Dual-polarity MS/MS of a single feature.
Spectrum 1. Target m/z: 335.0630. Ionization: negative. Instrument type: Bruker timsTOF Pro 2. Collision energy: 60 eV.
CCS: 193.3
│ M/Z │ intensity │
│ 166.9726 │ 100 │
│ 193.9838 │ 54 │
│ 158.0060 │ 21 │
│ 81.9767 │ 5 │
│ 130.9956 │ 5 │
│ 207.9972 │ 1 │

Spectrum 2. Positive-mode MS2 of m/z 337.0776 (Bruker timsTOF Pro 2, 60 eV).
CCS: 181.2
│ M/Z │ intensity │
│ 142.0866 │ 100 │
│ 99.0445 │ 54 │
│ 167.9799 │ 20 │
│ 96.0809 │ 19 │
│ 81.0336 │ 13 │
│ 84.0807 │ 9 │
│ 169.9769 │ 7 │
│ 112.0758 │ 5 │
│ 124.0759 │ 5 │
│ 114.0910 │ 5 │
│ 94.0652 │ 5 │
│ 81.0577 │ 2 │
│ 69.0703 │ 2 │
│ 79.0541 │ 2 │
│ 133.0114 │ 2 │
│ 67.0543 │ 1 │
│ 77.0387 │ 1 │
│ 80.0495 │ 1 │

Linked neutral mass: 336.0703 from 335.0630 as [M-H]-; 336.0703 from 337.0776 as [M+H]+
FORMULA	C16H17ClN2O2S
FRAGMENTS	from the [M+H]+ precursor, 142.0866 C7H12NO2+; 99.0445 C5H7O2+; 96.0809 C6H10N+; 84.0807 C5H10N+; 81.0336 C5H5O+
SMILES	C1CC(C(=O)O)CCN1Cc1nc(-c2cccc(Cl)c2)cs1
